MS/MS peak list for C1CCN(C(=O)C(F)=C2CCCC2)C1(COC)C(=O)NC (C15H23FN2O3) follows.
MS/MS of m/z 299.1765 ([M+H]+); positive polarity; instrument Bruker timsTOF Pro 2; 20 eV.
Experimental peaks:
(240.140,100)(C13H19FNO2+)  (267.151,33)(C14H20FN2O2+)  (268.142,13)  (128.071,12)(C6H10NO2+)  (220.134,9)(C13H18NO2+)  (114.092,4)(C6H12NO+)  (127.056,3)(C7H8FO+)  (151.076,2)
